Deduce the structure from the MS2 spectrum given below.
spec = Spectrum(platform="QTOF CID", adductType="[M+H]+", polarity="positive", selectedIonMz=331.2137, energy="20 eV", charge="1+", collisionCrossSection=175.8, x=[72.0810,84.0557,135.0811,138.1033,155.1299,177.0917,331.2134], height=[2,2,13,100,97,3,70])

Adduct [M+H]+ -> M = 331.2137 - 1.0073 = 330.2064 Da
Elemental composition C18H26N4O2 (+2.6 ppm, RDBE 8), picked from 20 formulas within 10 ppm.
Fragment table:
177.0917 C11H13O2+, loss of C7H14N4
155.1299 C7H15N4+, loss of C11H12O2
138.1033 C7H12N3+, loss of C11H15NO2
135.0811 C9H11O+, loss of C9H16N4O
Fragment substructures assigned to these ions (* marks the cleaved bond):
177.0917 *C(=O)CC(C)c1cccc(OC)c1
155.1299 *NC(c1nnc(C)[nH]1)C(C)C
138.1033 *C(c1nnc(C)[nH]1)C(C)C
135.0811 *C(C)c1cccc(OC)c1
Conclusion: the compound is COc1cccc(C(C)CC(=O)NC(c2nnc(C)[nH]2)C(C)C)c1, formula C18H26N4O2.
